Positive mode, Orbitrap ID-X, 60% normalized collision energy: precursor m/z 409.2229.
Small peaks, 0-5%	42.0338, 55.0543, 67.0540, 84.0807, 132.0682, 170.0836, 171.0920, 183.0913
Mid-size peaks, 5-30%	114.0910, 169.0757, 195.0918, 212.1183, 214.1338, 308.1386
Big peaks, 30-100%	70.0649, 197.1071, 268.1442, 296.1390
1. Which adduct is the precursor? [M+H]+
2. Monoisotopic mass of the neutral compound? 408.2161
3. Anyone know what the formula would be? C23H28N4O3
4. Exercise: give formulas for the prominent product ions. 296.1390 C17H18N3O2+, 268.1442 C16H18N3O+, 197.1071 C13H13N2+
5. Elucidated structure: O=C(C1CC(=O)N(C2CCOCC2)C1)N1CCC(c2ccc3cccnc3n2)CC1
6. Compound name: 4-[4-(1,8-naphthyridin-2-yl)piperidine-1-carbonyl]-1-(oxan-4-yl)pyrrolidin-2-one
